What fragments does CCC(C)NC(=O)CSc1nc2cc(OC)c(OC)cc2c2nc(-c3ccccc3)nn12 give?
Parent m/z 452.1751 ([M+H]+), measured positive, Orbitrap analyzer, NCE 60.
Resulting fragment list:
# Tall (over 30%)
220.0302
# Medium (5 to 30%)
205.0061	291.0880 [C16H11N4O2+]	307.0817	307.1190 [C17H15N4O2+]	323.1136	339.0911 [C17H15N4O2S+]	351.0905 [C18H15N4O2S+]
# Short (up to 5%)
57.0698 [C4H9+]	74.0057 [C2H4NS+]	97.0074	119.0603	254.0599	281.1041	292.0941	308.0894	319.1175	322.1300	323.0603 [C16H11N4O2S+]	338.0822
